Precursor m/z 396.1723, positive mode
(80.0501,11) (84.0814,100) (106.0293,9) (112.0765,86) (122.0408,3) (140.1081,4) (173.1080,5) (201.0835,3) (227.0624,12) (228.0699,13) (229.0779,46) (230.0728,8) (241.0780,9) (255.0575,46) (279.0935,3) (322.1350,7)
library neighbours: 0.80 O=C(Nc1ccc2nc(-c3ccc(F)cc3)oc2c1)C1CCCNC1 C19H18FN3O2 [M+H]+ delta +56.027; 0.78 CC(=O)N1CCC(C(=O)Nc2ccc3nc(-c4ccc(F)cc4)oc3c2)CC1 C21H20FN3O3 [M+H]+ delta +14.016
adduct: [M+H]+
neutral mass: 395.1645
candidate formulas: C13H25N5O9 (-0.5 ppm), C16H28Cl2FN5O (-1.2 ppm), C22H22FN3O3 (+1.3 ppm), C17H20F3N7O (-7.9 ppm); 102 CHNOPSFCl formulas within 10 ppm
formula: C22H22FN3O3
diagnostic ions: 84.0814 = tetrahydropyridinium (piperidine type)
smiles: CCC(=O)N1CCCC(C(=O)Nc2ccc3nc(-c4ccc(F)cc4)oc3c2)C1
instrument: Bruker timsTOF Pro 2
collision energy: 60 eV
ccs: 200.6
